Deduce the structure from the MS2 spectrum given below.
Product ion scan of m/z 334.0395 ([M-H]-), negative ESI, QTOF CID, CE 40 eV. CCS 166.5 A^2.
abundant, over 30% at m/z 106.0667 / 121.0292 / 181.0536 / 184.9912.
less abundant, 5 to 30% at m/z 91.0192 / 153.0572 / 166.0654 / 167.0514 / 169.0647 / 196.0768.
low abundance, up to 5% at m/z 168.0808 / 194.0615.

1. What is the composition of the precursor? C15H12NO6S-
2. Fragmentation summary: 184.9912 C7H5O4S-; 121.0292 C7H5O2-; 106.0667 C7H8N-; 91.0192 C6H3O-
3. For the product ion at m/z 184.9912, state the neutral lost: C8H7NO2
4. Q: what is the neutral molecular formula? C15H13NO6S
5. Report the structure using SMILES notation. CN(c1ccccc1C(=O)O)S(=O)(=O)c1ccc2c(c1)OCO2
